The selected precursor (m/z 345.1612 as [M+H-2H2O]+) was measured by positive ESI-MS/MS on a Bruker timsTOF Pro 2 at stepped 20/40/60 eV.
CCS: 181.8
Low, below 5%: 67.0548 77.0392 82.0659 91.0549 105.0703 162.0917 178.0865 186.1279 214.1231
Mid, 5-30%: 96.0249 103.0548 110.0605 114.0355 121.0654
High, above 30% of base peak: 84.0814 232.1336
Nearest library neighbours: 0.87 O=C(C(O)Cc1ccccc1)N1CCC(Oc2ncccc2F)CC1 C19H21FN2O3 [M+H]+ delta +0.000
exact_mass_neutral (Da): 380.1736
Formulas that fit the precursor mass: C25H23F3 (-0.3 ppm), C14H26ClFN6O3 (+3.0 ppm), C22H24F4O (-3.4 ppm), C17H30FO6P (-3.6 ppm), C22H24N2O4 (+3.8 ppm); 85 CHNOPSFCl formulas within 10 ppm
State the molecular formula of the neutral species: C22H24N2O4
Label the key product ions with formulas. 232.1336 C14H18NO2+; 114.0355 C8H4N+; 84.0814 C5H10N+
2D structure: O=C(O)c1ccc(CCC(=O)N2CCCN(C(=O)c3ccccc3)CC2)cc1
